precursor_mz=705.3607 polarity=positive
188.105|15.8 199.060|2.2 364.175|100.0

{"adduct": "[2M+Na]+", "formula": "C18H23N5O2", "precursor_ion": "C36H46N10NaO4+", "fragments": "364.175 C18H23N5NaO2+, 188.105 C10H15NNaO+", "groups": "alcohol; nitrile; urea; benzene ring; pyrazole", "smiles": "Cc1ccc(CN(CCO)C(=O)Nc2nn(C(C)C)cc2C#N)cc1", "instrument": "Bruker timsTOF Pro 2", "collision_energy": "stepped 20/40/60 eV", "ccs": "276.7"}
